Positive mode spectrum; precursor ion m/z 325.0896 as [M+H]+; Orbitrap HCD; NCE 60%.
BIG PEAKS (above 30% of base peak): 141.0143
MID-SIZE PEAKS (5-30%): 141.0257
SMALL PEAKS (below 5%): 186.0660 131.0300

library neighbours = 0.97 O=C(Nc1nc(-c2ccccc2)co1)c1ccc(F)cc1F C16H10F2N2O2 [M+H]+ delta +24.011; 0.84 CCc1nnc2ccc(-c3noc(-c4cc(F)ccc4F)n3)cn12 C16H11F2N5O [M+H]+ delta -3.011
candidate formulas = C17H10F2N4O (+0.2 ppm), C14H11F3N4O2 (-3.4 ppm), C14H17ClN4OS (+3.6 ppm); 42 CHNOPSFCl formulas within 5 ppm
formula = C17H10F2N4O
precursor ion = C17H11F2N4O+
groups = benzene ring; pyrazole; aryl fluoride
smiles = c1(-c2cccc(-c3noc(-c4cc(F)ccc4F)n3)c2)ccn[nH]1
name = 5-(2,5-DIFLUOROPHENYL)-3-[3-(1H-PYRAZOL-5-YL)PHENYL]-1,2,4-OXADIAZOLE
